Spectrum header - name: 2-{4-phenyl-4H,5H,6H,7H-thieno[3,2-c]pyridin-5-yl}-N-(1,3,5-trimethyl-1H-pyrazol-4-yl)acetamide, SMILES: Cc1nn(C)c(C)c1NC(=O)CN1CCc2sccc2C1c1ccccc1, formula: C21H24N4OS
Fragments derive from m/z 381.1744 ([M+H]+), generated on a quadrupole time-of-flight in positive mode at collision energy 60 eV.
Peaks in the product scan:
{"mzs": [152.082, 138.103, 126.103, 109.076, 165.070, 95.060, 124.087, 91.055, 123.092, 166.098, 115.055, 125.094],
 "intensities": [100, 72, 27, 15, 13, 11, 10, 8, 6, 6, 6, 5]}
